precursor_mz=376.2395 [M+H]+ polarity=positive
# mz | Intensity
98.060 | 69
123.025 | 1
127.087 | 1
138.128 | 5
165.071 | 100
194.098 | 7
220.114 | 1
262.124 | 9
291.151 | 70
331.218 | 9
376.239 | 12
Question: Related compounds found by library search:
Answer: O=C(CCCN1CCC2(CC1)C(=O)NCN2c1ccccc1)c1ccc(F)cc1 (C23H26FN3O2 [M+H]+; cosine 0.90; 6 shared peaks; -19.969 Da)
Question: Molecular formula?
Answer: C21H30FN3O2
Question: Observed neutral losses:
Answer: CH3NO (formamide (or NH3 + CO)) to 331.218, C5H11N (piperidine) to 291.151
Question: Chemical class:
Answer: Organooxygen compounds / Carbonyl compounds
Question: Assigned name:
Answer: Pipamperone
Question: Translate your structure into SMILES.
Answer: NC(=O)C1(N2CCCCC2)CCN(CCCC(=O)c2ccc(F)cc2)CC1
Question: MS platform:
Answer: Orbitrap ID-X
Question: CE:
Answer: NCE 30
